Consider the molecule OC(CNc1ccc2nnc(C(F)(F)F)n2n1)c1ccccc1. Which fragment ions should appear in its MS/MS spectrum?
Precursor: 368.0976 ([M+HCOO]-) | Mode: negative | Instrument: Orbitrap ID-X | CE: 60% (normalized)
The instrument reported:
[87.9998 8.3]
[108.0060 4.6]
[159.0167 23.5]
[160.0119 4.6]
[162.0274 8.1]
[187.0226 100.0]
[189.0383 5.6]
[202.0335 4.5]
